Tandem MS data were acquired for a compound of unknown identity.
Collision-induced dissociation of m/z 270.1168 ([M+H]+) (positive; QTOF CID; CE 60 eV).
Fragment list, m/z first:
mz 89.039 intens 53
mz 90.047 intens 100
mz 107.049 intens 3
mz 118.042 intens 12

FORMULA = C13H19NO3S
NAME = N,N-diethyl-4-(methanesulfonylmethyl)benzamide
SMILES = c1(CS(C)(=O)=O)ccc(C(=O)N(CC)CC)cc1
